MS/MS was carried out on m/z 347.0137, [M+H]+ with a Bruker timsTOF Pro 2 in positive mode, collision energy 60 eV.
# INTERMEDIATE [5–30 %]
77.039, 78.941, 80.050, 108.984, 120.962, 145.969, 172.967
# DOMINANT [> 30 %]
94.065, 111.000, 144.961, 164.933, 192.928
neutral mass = 346.0058
diagnostic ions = 77.039 = phenyl
formula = C12H12Cl2N4O2S
rdbe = 8
smiles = CC(c1nnnn1C1CC1)S(=O)(=O)c1ccc(Cl)c(Cl)c1
